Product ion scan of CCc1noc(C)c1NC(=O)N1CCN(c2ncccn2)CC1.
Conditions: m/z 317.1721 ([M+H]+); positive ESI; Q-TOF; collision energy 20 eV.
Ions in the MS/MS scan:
m/z              интенсивность    отнесение
--------------------------------------------------
191.093          1.00             C9H11N4O+
165.114          0.55             C8H13N4+
122.072          0.13             C6H8N3+
149.083          0.12             C7H9N4+
153.066          0.12             C7H9N2O2+
148.087          0.05             C8H10N3+
317.173          0.04             C15H21N6O2+
274.167          0.02
CCS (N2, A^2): 169.7
